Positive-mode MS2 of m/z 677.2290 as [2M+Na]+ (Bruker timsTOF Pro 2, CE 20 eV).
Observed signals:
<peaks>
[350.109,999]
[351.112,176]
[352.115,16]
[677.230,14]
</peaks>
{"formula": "C15H16F3N3O2"}
